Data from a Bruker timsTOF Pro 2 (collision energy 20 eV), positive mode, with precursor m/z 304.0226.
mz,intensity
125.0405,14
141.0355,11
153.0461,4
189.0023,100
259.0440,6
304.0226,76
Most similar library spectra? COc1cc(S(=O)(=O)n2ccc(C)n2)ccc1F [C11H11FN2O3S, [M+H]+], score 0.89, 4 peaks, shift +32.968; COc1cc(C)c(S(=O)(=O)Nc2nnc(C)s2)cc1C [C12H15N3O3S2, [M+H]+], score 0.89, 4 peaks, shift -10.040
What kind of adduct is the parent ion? [M+H]+
Theoretical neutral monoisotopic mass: 303.0148
Candidate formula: C10H10FN3O3S2
Product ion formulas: 189.0023 C7H6FO3S+, 125.0405 C7H6FO+
So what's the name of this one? 3-fluoro-4-methoxy-N-(5-methyl-1,3,4-thiadiazol-2-yl)benzene-1-sulfonamide
Structure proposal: COc1ccc(S(=O)(=O)Nc2nnc(C)s2)cc1F
